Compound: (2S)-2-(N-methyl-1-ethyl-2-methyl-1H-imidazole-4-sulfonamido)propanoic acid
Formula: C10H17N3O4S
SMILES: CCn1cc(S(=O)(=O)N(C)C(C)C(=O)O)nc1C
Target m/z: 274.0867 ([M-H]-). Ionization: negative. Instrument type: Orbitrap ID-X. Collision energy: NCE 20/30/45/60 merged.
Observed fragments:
# +++ [over 30%]
109.077 [C6H9N2-], 173.039 [C6H9N2O2S-], 274.087 [C10H16N3O4S-]
# ++ [5 to 30%]
63.962 [O2S-], 81.045 [C4H5N2-], 174.034 [C5H8N3O2S-], 202.065 [C7H12N3O2S-]
